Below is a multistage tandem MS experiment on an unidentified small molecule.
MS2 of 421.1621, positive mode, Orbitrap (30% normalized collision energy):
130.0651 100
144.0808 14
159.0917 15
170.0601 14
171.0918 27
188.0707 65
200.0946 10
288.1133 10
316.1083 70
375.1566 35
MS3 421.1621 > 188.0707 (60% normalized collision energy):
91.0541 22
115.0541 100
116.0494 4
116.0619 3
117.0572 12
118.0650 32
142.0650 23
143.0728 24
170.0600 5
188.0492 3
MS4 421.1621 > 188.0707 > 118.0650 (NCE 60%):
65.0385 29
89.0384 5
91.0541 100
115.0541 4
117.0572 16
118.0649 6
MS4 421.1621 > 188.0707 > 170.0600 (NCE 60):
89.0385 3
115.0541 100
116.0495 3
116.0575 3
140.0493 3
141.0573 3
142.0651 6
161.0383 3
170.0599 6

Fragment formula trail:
C21H21N6O4+ -(C10H11N5O2)-> C11H10NO2+ -(C3H2O2)-> C8H8N+
C21H21N6O4+ -(C10H11N5O2)-> C11H10NO2+ -(H2O)-> C11H8NO+
adduct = [M+H]+
formula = C21H20N6O4
smiles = Cn1nnc(-c2ccc(OCC(=O)NC(Cc3c[nH]c4ccccc34)C(=O)O)cc2)n1
